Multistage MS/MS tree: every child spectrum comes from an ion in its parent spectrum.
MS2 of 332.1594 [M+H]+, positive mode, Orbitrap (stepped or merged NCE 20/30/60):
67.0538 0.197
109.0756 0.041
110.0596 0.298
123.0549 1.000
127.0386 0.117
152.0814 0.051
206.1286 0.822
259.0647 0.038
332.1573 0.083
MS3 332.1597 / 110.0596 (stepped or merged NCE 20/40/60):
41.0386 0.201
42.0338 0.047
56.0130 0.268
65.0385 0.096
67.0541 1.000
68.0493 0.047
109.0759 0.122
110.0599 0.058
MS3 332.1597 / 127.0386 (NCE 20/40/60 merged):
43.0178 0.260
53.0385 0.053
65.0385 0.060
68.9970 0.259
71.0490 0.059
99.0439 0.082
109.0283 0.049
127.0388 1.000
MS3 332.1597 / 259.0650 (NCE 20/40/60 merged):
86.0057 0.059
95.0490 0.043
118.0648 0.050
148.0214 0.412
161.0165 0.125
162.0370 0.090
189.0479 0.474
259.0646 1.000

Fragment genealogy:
C17H22N3O4+, minus C11H14N2O3 gives C6H8NO+
C17H22N3O4+, minus C11H15N3O gives C6H7O3+
Formula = C17H21N3O4
Smiles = Cc1cc(C(=O)N2CCC(Oc3cc(C)oc(=O)c3)CC2)n(C)n1
